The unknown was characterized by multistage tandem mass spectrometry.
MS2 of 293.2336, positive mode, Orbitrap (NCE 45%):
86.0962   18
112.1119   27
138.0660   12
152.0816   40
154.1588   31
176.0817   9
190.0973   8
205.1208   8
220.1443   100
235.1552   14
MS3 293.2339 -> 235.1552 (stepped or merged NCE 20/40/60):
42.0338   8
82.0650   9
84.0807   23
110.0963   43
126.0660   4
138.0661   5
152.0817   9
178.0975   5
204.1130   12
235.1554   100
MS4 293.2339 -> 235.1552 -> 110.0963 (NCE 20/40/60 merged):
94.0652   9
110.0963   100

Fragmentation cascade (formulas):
C16H29N4O+ -(C4H10)-> C12H19N4O+ -(C5H7N3O)-> C7H12N+
1. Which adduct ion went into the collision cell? [M+H]+
2. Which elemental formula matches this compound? C16H28N4O
3. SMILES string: COc1c(C)ncnc1N1CCC(CN(C)C(C)C)CC1
